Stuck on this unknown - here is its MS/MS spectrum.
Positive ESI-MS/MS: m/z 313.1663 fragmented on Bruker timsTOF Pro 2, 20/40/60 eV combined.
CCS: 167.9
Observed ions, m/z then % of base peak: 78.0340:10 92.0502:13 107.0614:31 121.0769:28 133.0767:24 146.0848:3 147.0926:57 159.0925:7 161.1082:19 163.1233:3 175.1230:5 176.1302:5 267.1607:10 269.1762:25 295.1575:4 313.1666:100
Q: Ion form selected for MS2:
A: [M+H]+
Q: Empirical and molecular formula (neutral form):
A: C17H20N4O2
Q: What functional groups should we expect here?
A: carboxylic acid; aniline nitrogen; pyridine; pyrrolidine
Q: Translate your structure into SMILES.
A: O=C(O)c1cccc(N2CCC(CNc3cccc(C)n3)C2)n1
Q: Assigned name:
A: 6-(3-{[(6-methylpyridin-2-yl)amino]methyl}pyrrolidin-1-yl)pyridine-2-carboxylic acid
